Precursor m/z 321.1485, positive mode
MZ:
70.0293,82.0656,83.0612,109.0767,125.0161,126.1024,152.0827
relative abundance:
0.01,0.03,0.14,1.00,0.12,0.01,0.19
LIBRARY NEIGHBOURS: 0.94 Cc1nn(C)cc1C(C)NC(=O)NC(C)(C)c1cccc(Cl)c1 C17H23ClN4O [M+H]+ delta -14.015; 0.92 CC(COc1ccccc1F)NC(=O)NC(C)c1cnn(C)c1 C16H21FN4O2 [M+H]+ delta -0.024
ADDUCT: [M+H]+
FORMULA: C16H21ClN4O
FRAGMENTS: 152.0827 C7H10N3O+, 125.0161 C7H6Cl+, 109.0767 C6H9N2+, 83.0612 C4H7N2+
DIAGNOSTIC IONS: 125.0161 = chlorobenzyl
GROUPS: urea, benzene ring, pyrazole, aryl chloride
NAME: 1-[1-(2-chlorophenyl)propan-2-yl]-3-[1-(1-methyl-1H-pyrazol-4-yl)ethyl]urea
SMILES: CC(Cc1ccccc1Cl)NC(=O)NC(C)c1cnn(C)c1
INSTRUMENT: Bruker timsTOF Pro 2
COLLISION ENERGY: 40 eV
